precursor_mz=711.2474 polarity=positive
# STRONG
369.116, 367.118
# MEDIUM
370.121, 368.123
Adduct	[2M+Na]+
Formula	C19H21ClN2O2
Fragments	367.118 C19H21ClN2NaO2+
Instrument	Bruker timsTOF Pro 2
Collision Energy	20 eV
Ccs	259.8
